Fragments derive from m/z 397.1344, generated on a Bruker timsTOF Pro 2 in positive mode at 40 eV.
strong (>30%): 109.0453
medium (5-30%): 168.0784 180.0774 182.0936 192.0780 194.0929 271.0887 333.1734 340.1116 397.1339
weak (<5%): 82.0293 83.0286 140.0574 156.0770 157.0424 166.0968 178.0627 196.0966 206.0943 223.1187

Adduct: [M+H]+
Neutral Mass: 396.1268
Candidate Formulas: C17H21FN4O4S (+0.9 ppm), C16H26ClFN2O4S (-3.7 ppm), C12H19F3N8O2S (-8.2 ppm); 168 CHNOPSFCl formulas within 10 ppm
Formula: C17H21FN4O4S
Diagnostic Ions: 109.0453 = fluorobenzyl
Smiles: Cn1c(N2CCC(NS(=O)(=O)Cc3ccccc3F)C2)cc(=O)n(C)c1=O
